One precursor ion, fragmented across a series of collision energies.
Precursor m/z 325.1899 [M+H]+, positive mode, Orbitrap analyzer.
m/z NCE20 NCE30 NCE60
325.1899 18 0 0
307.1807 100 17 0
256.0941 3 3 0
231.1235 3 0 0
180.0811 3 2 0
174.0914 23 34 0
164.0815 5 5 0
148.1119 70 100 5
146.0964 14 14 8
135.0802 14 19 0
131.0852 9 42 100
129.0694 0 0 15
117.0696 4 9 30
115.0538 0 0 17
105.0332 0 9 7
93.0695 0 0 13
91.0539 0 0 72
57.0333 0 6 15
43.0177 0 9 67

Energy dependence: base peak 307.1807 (C20H23N2O+) at low CE -> 131.0852 (C10H11+) at high CE.
1. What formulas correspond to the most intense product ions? 307.1807 C20H23N2O+, 174.0914 C11H12NO+, 148.1119 C10H14N+, 146.0964 C10H12N+, 135.0802 C9H11O+, 131.0852 C10H11+, 129.0694 C10H9+, 117.0696 C9H9+
2. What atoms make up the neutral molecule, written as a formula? C20H24N2O2
3. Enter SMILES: C1CN(C(=O)NCc2ccc(C(C)O)cc2)CC1c1ccccc1
